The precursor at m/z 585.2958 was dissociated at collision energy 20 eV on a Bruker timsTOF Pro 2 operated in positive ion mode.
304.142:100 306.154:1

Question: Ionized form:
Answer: [2M+Na]+
Question: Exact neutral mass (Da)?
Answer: 281.1528
Question: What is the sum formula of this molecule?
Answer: C17H19N3O
Question: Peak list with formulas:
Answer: 304.142 C17H19N3NaO+
